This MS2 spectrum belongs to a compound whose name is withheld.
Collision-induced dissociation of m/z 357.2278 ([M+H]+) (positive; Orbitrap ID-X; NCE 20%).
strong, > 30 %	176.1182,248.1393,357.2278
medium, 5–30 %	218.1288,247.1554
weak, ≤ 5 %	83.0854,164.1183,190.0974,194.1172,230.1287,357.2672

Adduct [M+H]+ -> M = 357.2278 - 1.0073 = 356.2205 Da
Candidates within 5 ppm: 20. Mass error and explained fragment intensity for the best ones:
C15H29ClN8 +0.4 ppm, 100%
C20H28N4O2 -2.0 ppm, 100%
C13H25FN10O +2.4 ppm, 73%
C13H28N10S -3.9 ppm, 82%
C18H27F3N4 +4.9 ppm, 73%
Both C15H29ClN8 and C20H28N4O2 rationalize the MS/MS pattern to the same extent, and the correct formula is C20H28N4O2 (-2.0 ppm, RDBE 9).
Assign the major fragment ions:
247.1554 C13H19N4O+, loss of C7H10O
218.1288 C12H16N3O+, loss of C8H13NO
176.1182 C10H14N3+, loss of C10H15NO2
83.0854 C6H11+, loss of C14H18N4O2
With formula C20H28N4O2, the structure that explains the spectrum is O=C(C1CN(C(=O)C2CCCCC2)C1)N1CCC(c2ccncn2)CC1.
